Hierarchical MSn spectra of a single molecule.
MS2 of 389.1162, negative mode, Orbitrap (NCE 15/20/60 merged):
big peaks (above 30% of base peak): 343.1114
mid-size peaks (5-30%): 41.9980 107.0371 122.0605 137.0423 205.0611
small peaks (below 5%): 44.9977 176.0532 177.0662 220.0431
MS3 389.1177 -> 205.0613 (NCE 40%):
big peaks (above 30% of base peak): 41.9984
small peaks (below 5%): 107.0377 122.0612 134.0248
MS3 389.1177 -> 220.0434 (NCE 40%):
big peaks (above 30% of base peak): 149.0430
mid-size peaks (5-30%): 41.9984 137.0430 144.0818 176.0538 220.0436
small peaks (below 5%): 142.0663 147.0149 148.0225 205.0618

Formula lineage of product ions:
C19H21N2O5S- -(C9H12O2S)-> C10H9N2O3-
C19H21N2O5S- -(C8H11NO3)-> C11H10NO2S-
ADDUCT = [M+HCOO]-
FORMULA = C18H20N2O3S
SMILES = COc1cccc(NC(=O)CNC(=O)c2cc3c(s2)CCCC3)c1
